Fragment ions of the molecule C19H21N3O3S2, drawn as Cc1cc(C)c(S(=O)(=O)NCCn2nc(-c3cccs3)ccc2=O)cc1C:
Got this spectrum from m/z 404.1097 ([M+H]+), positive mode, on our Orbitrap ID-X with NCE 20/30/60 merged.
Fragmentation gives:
|#|mass/charge|abundance %|label|
|:-:|:-:|:-:|:-:|
|1|404.1092|40|C19H22N3O3S2+|
|2|284.0160|38|C10H10N3O3S2+|
|3|205.0429|100|C10H9N2OS+|
|4|204.0589|60|C10H10N3S+|
|5|191.0271|5|C9H7N2OS+|
|6|183.0474|6|C9H11O2S+|
|7|179.0271|5|C8H7N2OS+|
|8|177.0480|3|C9H9N2S+|
|9|172.0634|3||
|10|167.0524|20|C9H11OS+|
|11|164.0163|5|C8H6NOS+|
|12|147.0914|13||
|13|139.0573|10|C8H11S+|
|14|137.0958|10||
|15|136.0213|5|C7H6NS+|
|16|119.0852|47|C9H11+|
|17|117.0695|9|C9H9+|
|18|106.0773|6|C8H10+|
|19|105.0695|5|C8H9+|
|20|91.0538|29||
